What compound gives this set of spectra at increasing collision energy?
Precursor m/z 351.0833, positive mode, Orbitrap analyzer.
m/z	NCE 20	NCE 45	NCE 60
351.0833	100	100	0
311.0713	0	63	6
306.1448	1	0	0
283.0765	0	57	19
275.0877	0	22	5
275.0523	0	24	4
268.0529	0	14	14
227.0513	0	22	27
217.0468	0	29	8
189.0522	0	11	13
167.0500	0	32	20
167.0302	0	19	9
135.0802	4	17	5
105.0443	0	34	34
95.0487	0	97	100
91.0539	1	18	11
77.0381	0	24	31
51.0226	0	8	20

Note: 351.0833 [C18H14F3O4+] is the top peak at low CE, replaced by 95.0487 [C6H7O+] once the energy is high.
1. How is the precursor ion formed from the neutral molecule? [M+H]+
2. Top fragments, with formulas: 311.0713 C18H12FO4+, 283.0765 C17H12FO3+, 275.0877 C16H13F2O2+, 275.0523 C12H10F3O4+, 227.0513 C11H9F2O3+, 217.0468 C10H8F3O2+, 95.0487 C6H7O+, 77.0381 C6H5+
3. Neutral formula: C18H13F3O4
4. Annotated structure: COc1cc(C)c2c(=O)c(Oc3ccccc3)c(C(F)(F)F)oc2c1
5. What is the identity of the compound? 7-methoxy-5-methyl-3-phenoxy-2-(trifluoromethyl)-4H-chromen-4-one
